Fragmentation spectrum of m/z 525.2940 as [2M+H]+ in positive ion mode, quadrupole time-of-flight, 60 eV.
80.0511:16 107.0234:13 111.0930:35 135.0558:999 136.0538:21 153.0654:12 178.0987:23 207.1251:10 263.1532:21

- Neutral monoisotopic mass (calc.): 262.1430
- What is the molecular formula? C13H18N4O2
- Annotated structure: CCC(=O)N1CCN(C(=O)c2cnn3c2CCC3)C1
